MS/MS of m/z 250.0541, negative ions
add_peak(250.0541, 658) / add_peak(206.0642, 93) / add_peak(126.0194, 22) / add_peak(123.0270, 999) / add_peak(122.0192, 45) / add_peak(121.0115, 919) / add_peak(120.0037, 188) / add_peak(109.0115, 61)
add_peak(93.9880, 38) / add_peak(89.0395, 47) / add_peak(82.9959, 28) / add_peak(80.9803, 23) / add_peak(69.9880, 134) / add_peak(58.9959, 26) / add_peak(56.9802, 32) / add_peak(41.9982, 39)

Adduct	[M-H]-
Formula	C12H13NO3S
Fragments	206.0642 C11H12NOS-; 123.0270 C7H7S-; 122.0192 C7H6S-; 121.0115 C7H5S-; 120.0037 C7H4S-; 109.0115 C6H5S-; 93.9880 C5H2S-; 41.9982 CNO-
Smiles	C1(NC(=O)c2cc3c(s2)CCC3)(C(=O)O)CC1
Instrument	Orbitrap ID-X, MSn scans merged into one pseudo-MS2
Collision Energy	merged NCE 20/30/40/60
